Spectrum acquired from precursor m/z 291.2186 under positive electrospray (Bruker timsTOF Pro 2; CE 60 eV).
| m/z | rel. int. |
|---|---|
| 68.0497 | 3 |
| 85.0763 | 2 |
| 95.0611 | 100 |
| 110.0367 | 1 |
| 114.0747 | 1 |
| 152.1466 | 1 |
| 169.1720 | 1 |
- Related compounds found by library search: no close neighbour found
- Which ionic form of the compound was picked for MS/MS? [M+H]+
- Possible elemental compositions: C16H26N4O (+2.3 ppm), C15H31ClN2O (-4.0 ppm), C15H30O5 (+6.9 ppm); 8 CHNOPSFCl formulas within 10 ppm
- So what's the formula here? C16H26N4O
- Fragment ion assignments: 95.0611 C5H7N2+; 68.0497 C4H6N+
- Substructure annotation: lactam, tertiary amine, piperazine, pyrazole
- Compound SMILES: Cc1n[nH]cc1CN1CCNC(=O)C1CC1CCCCC1
